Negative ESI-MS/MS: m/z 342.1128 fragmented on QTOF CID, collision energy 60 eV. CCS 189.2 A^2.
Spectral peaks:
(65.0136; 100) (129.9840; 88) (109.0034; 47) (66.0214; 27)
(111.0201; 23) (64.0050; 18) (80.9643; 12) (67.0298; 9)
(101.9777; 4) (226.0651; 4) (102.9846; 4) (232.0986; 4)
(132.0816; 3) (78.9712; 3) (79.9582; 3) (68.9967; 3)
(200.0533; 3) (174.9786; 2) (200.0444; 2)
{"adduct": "[M-H]-", "formula": "C14H21N3O5S", "smiles": "CC1(C)CN(S(=O)(=O)c2[nH]ncc2C(=O)O)CC2(CCCC2)O1"}
